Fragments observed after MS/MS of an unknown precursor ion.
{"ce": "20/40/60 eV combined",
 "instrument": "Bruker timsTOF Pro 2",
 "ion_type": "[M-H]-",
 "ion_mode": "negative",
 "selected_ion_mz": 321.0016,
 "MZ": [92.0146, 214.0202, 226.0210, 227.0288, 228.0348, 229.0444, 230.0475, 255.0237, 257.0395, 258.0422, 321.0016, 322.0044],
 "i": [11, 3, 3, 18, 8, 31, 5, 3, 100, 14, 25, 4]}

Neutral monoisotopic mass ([M-H]-): 321.0016 + 1.0073 = 322.0089 Da
A 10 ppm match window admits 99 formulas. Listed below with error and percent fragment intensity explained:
C7H9F3N2O7S +1.9 ppm, 83%
C13H10N2O4S2 +2.1 ppm, 83%
C12H12ClFO5S +3.3 ppm, 80%
C11H12FO6PS +3.9 ppm, 80%
Candidate C13H10N2O4S2 preferred (+2.1 ppm, RDBE 10); candidates such as C7H9F3N2O7S achieve the same coverage only with more heteroatom kinds.
Candidate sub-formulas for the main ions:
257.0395 C13H9N2O2S-, loss of sulfur dioxide (O2S)
255.0237 C13H7N2O2S-, loss of H2O2S
229.0444 C12H9N2OS-, loss of CO3S
227.0288 C12H7N2OS-, loss of CH2O3S
Likely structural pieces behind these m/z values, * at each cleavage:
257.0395 *CCc1c(C*)sc2nc(-c3ccco3)[nH]c(=O)c12
255.0237 *CCc1c(C*)sc2nc(-c3ccco3)[nH]c(=O)c12
The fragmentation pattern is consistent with O=c1[nH]c(-c2ccco2)nc2sc3c(c12)CCS(=O)(=O)C3, formula C13H10N2O4S2.
